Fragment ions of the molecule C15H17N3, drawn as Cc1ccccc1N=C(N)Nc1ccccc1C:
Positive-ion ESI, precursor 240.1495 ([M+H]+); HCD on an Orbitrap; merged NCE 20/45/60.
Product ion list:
| m/z | Intensity [%] |
| ---: | ---: |
| 79.054 | 2.3 |
| 91.054 | 9.9 |
| 93.057 | 8.2 |
| 106.065 | 32.2 |
| 108.080 | 34.9 |
| 116.049 | 15.4 |
| 132.068 | 2.1 |
| 133.076 | 34.3 |
| 223.123 | 7.2 |
| 240.150 | 100.0 |
